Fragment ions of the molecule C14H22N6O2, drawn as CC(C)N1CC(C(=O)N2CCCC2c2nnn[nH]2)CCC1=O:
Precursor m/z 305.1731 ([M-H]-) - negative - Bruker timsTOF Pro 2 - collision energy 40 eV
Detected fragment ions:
82.0654 53 C5H8N- | 112.0398 41 C5H6NO2- | 112.0765 100 C6H10NO- | 136.0766 34 C8H10NO- | 138.0783 99 C5H8N5- | 148.0763 24 C9H10NO- | 164.1087 49 C10H14NO- | 305.1735 23 C14H21N6O2-
